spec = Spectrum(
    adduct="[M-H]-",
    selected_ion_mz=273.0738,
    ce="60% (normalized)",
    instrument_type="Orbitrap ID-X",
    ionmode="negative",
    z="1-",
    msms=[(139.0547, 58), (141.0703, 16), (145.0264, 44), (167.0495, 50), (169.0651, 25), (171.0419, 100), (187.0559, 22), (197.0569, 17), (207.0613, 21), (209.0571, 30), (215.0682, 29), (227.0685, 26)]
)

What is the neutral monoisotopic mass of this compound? 274.0817. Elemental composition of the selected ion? C13H12F3O3-. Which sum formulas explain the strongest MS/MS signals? 171.0419 C9H6F3-; 167.0495 C12H7O-; 139.0547 C11H7-. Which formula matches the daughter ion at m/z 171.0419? C9H6F3-. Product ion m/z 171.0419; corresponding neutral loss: C4H6O3. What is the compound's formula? C13H13F3O3. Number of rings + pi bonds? 6. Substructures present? carboxylic acid; benzene ring; trifluoromethyl. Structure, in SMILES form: c1c(C(F)(F)F)cccc1C1(C(=O)O)CCOCC1.
